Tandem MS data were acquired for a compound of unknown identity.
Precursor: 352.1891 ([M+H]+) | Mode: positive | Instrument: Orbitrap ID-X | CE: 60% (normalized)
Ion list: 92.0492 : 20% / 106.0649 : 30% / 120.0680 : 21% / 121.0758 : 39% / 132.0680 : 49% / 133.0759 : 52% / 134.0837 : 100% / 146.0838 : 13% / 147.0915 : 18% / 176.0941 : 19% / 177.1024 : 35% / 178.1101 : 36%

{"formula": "C18H21N7O", "smiles": "C1COCCN1c1cc(CNc2cc(-n3cc(C)cn3)ncn2)ccn1", "name": "6-(4-methyl-1H-pyrazol-1-yl)-N-{[2-(morpholin-4-yl)pyridin-4-yl]methyl}pyrimidin-4-amine"}
